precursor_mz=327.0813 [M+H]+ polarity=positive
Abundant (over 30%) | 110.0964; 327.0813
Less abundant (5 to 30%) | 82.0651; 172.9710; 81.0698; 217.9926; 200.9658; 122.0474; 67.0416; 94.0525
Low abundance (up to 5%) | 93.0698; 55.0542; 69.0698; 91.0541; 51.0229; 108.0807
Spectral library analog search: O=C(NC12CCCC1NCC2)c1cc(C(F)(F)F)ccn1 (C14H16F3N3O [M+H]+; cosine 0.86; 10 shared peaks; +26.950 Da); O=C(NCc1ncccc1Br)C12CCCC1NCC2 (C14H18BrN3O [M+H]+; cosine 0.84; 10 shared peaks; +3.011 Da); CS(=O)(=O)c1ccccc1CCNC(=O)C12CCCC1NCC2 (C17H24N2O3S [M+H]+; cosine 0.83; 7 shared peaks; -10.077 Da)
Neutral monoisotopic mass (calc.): 326.0742
What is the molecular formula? C13H19BrN4O
Which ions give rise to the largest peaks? 217.9926 C6H9BrN3O+, 200.9658 C6H6BrN2O+, 172.9710 C5H6BrN2+, 122.0474 C6H6N2O+, 110.0964 C7H12N+, 82.0651 C5H8N+, 81.0698 C6H9+, 67.0416 C4H5N+
Give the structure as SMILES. Cn1ncc(Br)c1CC(=O)NC12CCCC1NCC2
Which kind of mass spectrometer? Orbitrap ID-X, MSn scans merged into one pseudo-MS2
CE: NCE 20/40/45/60 merged
